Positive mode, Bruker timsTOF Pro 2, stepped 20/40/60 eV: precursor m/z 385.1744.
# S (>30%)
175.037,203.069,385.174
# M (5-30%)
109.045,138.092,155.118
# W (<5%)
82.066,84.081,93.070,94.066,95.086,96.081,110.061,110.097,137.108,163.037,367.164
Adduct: [M+H]+
Formula: C19H23F3N2O3
Smiles: CC(C)(C(=O)NC1CCC(=O)NC12CCC2)c1ccc(OC(F)(F)F)cc1
